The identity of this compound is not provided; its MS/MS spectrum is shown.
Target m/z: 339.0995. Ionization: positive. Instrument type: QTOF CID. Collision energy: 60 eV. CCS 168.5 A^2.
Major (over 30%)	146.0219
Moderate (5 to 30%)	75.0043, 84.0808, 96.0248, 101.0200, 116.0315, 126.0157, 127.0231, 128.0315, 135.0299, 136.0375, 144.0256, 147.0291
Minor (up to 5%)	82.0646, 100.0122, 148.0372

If [M+H]+ is correct, the neutral compound is 339.0995 - 1.0073 = 338.0922 Da.
96 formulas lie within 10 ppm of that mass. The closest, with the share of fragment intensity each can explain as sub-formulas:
C16H11FN6O2 -1.6 ppm, 100%
C11H11F5N6O +2.3 ppm, 100%
C13H17F3N2O3S +3.0 ppm, 100%
Fragments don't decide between C13H17F3N2O3S and C16H11FN6O2 here. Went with C13H17F3N2O3S (+3.0 ppm, RDBE 5).
Formulas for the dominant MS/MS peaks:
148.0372 C6H5F3N+, loss of C7H13NO3S
146.0219 C6H3F3N+, loss of C7H15NO3S
84.0808 C5H10N+, loss of C8H8F3NO3S
Product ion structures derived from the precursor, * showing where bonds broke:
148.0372 *c1ccc(C(F)(F)F)nc1
146.0219 *c1ccc(C(F)(F)F)nc1
Best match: N-ethyl-N-[(oxolan-2-yl)methyl]-6-(trifluoromethyl)pyridine-3-sulfonamide (C13H17F3N2O3S), SMILES C(F)(F)(F)c1ccc(S(=O)(=O)N(CC)CC2CCCO2)cn1
